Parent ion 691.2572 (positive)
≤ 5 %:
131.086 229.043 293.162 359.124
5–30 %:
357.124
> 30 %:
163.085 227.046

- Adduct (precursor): [2M+Na]+
- What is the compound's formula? C17H22N2O3S
- Note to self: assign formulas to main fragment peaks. 163.085 C7H12N2NaO+
- Substructure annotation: sulfone, benzene ring
- Structure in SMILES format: CC(C)(C)c1nc(CS(=O)(=O)C2CCCc3ccccc32)no1
- Which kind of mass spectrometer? Bruker timsTOF Pro 2
- CE: 40 eV
- CCS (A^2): 257.0
